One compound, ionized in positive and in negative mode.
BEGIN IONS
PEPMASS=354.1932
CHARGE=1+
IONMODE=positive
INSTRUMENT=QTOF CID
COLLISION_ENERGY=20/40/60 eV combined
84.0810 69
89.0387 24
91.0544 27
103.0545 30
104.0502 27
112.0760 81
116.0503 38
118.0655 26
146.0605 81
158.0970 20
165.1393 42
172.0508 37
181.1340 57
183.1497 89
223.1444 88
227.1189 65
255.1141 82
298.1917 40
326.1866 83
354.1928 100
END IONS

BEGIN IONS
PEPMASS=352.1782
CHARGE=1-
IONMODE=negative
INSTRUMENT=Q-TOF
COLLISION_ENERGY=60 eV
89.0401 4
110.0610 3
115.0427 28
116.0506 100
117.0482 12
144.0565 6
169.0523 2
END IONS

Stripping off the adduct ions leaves 353.1859 from 354.1932 as [M+H]+, 353.1855 from 352.1782 as [M-H]-.
Composition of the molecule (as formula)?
C19H23N5O2
Annotated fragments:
from the [M+H]+ precursor, 183.1497 C10H19N2O+; 181.1340 C10H17N2O+; 165.1393 C10H17N2+; 112.0760 C6H10NO+; 84.0810 C5H10N+
Structural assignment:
O=C(NCC1CC1)C1CCCN(C(=O)c2nn[nH]c2-c2ccccc2)C1
